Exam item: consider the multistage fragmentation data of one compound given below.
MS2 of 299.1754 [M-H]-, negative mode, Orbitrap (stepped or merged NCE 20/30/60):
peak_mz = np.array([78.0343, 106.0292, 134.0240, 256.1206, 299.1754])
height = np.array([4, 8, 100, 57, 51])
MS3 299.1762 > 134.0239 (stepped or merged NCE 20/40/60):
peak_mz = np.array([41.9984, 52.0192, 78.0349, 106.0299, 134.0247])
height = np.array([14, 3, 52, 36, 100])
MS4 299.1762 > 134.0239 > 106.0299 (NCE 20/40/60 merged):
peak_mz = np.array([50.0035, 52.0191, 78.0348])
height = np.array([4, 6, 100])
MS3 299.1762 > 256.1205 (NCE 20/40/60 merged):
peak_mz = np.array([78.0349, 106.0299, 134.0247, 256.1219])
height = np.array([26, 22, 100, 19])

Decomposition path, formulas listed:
C18H23N2O2- -(C11H19N)-> C7H4NO2- -(CO)-> C6H4NO-
C18H23N2O2- -(C3H7)-> C15H16N2O2-
Determine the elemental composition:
C18H24N2O2
Molecular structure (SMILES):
CC(C)Oc1ccc(NC(=O)C(C(C)C)n2cccc2)cc1
Compound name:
N-(4-isopropoxyphenyl)-3-methyl-2-(1H-pyrrol-1-yl)butanamide
